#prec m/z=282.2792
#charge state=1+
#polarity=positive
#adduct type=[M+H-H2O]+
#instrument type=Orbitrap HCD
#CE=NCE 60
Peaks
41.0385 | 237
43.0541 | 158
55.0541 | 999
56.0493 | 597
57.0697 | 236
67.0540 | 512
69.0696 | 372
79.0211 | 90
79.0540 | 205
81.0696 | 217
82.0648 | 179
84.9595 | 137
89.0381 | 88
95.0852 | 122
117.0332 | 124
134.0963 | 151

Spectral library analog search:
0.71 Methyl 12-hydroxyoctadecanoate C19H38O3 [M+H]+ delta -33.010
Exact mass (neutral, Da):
299.2824
Which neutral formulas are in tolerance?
C18H37NO2 (+0.2 ppm)
Best-fit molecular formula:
C18H37NO2
For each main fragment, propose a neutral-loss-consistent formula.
67.0540 C5H7+, 56.0493 C3H6N+, 55.0541 C4H7+
What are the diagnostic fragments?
57.0697 = butyl cation
Biosynthetic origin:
Fatty acids / Sphingolipids
What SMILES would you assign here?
CCCCCCCCCCCCCC=CC(O)C(N)CO
Compound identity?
sphingosine
Anyone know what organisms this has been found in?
Homo sapiens
